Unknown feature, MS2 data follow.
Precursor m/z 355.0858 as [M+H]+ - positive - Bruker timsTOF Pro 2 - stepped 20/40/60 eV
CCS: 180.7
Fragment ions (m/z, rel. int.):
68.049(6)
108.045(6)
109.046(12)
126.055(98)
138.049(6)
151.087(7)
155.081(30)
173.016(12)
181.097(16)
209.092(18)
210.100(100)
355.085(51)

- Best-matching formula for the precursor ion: C16H17ClFN2O4+
- Which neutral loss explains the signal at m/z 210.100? C6H3ClFO
- Give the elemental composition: C16H16ClFN2O4
- Which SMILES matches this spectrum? CC(Oc1ccc(F)cc1Cl)C(=O)N1CC(c2cc(CO)on2)C1
